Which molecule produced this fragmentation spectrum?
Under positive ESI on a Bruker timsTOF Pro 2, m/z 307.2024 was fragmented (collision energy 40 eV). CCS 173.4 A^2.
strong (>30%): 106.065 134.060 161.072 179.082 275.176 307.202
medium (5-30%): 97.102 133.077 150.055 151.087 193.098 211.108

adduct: [M+H]+
formula: C17H26N2O3
smiles: COC(=O)c1ncoc1C1CCN(CC2CCCCC2)CC1
